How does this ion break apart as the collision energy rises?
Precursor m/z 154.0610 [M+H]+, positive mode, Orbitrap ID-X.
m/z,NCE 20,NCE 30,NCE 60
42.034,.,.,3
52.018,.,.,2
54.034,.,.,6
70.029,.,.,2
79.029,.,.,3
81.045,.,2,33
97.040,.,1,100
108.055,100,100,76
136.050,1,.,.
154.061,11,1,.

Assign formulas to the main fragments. 108.055 C5H6N3+, 81.045 C4H5N2+. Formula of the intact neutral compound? C6H7N3O2. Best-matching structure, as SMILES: N(CC(=O)O)c1ncccn1.
